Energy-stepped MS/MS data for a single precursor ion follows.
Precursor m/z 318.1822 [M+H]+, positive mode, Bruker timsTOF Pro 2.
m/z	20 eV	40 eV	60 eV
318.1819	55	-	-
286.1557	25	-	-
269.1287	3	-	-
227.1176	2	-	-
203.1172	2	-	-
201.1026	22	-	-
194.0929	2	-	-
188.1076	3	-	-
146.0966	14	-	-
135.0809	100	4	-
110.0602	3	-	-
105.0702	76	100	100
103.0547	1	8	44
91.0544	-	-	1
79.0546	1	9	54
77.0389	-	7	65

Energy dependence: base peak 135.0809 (C9H11O+) at low CE -> 105.0702 (C8H9+) at high CE.
FRAGMENTS	286.1557 C16H20N3O2+; 146.0966 C10H12N+; 135.0809 C9H11O+; 105.0702 C8H9+; 103.0547 C8H7+; 79.0546 C6H7+; 77.0389 C6H5+
FORMULA	C17H23N3O3
SMILES	COCc1cccc(CNC2COCC2Oc2cnn(C)c2)c1
NAME	(3S,4S)-N-{[3-(methoxymethyl)phenyl]methyl}-4-[(1-methyl-1H-pyrazol-4-yl)oxy]oxolan-3-amine
